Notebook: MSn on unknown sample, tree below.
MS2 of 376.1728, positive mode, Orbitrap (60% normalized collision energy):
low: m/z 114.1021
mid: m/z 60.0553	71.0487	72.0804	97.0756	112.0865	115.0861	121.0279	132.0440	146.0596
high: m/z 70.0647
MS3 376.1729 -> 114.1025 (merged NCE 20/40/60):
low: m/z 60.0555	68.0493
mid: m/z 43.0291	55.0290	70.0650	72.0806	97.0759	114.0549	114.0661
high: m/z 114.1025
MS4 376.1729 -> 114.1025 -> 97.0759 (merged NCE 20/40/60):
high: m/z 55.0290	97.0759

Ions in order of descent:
C16H22N7O4+ -(C11H10N4O4)-> C5H12N3+ -(H3N)-> C5H9N2+
Precursor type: [M+H]+. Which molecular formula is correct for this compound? C16H21N7O4. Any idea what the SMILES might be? NC(N)=NCCCC(NC(=O)CCn1nnc2ccccc2c1=O)C(=O)O.
